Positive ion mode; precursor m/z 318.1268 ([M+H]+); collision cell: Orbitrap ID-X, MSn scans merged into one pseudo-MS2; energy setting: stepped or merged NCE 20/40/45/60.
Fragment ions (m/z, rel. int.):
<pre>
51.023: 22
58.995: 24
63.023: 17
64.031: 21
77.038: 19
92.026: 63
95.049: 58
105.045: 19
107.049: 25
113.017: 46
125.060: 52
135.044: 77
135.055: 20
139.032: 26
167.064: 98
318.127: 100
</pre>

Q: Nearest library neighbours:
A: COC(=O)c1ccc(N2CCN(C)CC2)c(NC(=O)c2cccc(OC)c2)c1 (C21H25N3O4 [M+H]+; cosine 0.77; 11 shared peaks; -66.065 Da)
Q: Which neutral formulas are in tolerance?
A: C15H21ClFNO3 (+0.4 ppm), C16H19N3O2S (-0.9 ppm), C9H19N9S2 (-3.0 ppm), C10H25Cl2N5S (-3.9 ppm), C17H20NO3P (+4.6 ppm); 24 CHNOPSFCl formulas within 5 ppm
Q: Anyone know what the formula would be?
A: C16H19N3O2S
Q: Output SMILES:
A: COc1cccc(C(=O)NCC2CCCN2c2nccs2)c1
